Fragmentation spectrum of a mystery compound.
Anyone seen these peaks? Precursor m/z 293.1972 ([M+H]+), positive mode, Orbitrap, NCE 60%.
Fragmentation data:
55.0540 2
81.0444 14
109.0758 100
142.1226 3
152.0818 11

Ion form [M+H]+; neutral M computed as 293.1972 - 1.0073 = 292.1899.
Entry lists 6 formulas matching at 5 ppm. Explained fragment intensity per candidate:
C15H24N4O2 0.0 ppm, 100%
C8H24N10S -2.4 ppm, 89%
C10H25ClN8 +2.9 ppm, 10%
C12H25FN4O3 -3.9 ppm, 4%
Evidence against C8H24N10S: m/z 152.0818 is matched only by C7H10N3O+ from C15H24N4O2.
Fragment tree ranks C15H24N4O2 first (0.0 ppm, RDBE 6).
Assign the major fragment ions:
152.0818 C7H10N3O+, loss of C8H15NO
109.0758 C6H9N2+, loss of C9H16N2O2
81.0444 C4H5N2+, loss of C11H20N2O2
The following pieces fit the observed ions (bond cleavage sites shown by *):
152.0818 *C(=O)NCc1nccn1CC
109.0758 *Cc1nccn1CC
Solution: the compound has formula C15H24N4O2 and SMILES CCn1ccnc1CNC(=O)N1CC(C)(C)C2COCC21.
